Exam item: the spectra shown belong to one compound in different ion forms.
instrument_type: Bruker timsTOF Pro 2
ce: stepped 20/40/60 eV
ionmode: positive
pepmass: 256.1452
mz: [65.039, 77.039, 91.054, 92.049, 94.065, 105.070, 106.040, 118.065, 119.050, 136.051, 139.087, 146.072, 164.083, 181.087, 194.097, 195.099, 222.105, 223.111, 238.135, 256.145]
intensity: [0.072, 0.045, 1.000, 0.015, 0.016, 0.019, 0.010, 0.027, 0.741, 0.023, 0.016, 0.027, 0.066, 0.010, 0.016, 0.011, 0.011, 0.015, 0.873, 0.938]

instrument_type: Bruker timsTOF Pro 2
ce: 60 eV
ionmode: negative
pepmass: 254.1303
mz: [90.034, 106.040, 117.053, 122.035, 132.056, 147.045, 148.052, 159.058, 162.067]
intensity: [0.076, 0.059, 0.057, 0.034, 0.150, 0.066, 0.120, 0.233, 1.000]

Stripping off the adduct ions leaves 255.1379 from 256.1452 as [M+H]+, 255.1376 from 254.1303 as [M-H]-.
{"formula": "C15H17N3O", "fragments": "from the [M-H]- precursor, 162.067 C8H8N3O-, 148.052 C7H6N3O-, 147.045 C7H5N3O-, 132.056 C7H6N3-, 90.034 C6H4N-", "smiles": "Cc1ccc(C(=O)Nc2[nH]nc(C3CC3)c2C)cc1"}
